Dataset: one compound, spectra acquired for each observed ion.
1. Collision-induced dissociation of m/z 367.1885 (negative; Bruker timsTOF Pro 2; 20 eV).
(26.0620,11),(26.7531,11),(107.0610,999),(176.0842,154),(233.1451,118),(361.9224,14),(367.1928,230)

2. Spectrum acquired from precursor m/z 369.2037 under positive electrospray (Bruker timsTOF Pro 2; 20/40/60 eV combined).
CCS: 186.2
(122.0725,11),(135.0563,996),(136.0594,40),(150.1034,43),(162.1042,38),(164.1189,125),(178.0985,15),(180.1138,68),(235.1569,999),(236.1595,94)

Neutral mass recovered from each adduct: 368.1958 from 367.1885 as [M-H]-, 368.1964 from 369.2037 as [M+H]+.
{"formula": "C19H24N6O2", "fragments": "from the [M+H]+ precursor, 235.1569 C12H19N4O+; 180.1138 C9H14N3O+; 164.1189 C9H14N3+; 150.1034 C8H12N3+; 135.0563 C7H7N2O+", "smiles": "Cc1cc(NC(=O)N2CCOC(c3ccnc(N4CCCC4)n3)C2)ccn1"}
